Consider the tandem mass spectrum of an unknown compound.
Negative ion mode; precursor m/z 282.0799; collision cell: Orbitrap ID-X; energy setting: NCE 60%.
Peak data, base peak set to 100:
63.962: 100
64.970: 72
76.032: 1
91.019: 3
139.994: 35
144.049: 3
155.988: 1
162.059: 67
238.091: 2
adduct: [M-H]-
formula: C13H17NO4S
class: Benzenesulfonamides
groups: carboxylic acid, sulfonamide, benzene ring
smiles: O=C(O)c1ccc(S(=O)(=O)NC2CCCCC2)cc1
